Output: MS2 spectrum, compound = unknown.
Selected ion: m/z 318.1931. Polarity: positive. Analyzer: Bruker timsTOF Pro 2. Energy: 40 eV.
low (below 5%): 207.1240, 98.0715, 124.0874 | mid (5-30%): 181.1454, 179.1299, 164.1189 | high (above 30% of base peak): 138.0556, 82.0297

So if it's [M+H]+, the molecule itself is 318.1931 - 1.0073 = 317.1858 Da.
Only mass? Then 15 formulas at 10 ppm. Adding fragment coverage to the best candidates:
C13H24FN5O3 -1.6 ppm, 99%
C16H23N5O2 +2.0 ppm, 100%
C14H28N3O3P -3.2 ppm, 100%
C10H25F2N5O4 -5.2 ppm, 98%
C13H27N5O2S -8.6 ppm, 99%
Coverage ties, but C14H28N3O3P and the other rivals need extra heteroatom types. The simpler C16H23N5O2 is right (+2.0 ppm; RDBE 8).
Working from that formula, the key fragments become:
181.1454 C9H17N4+, loss of C7H7NO2
179.1299 C9H15N4+, loss of C7H9NO2
164.1189 C9H14N3+, loss of C7H10N2O2
138.0556 C7H8NO2+, loss of C9H16N4
82.0297 C4H4NO+, loss of C12H20N4O
Fragment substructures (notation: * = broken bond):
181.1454 *N1CCC(c2n[nH]c(CC)n2)CC1
179.1299 *N1CCC(c2n[nH]c(CC)n2)CC1
164.1189 *CCC(CC*)c1n[nH]c(CC)n1
138.0556 *C(=O)c1c(C)noc1CC
Record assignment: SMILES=CCc1nc(C2CCN(C(=O)c3c(C)noc3CC)CC2)n[nH]1; formula=C16H23N5O2
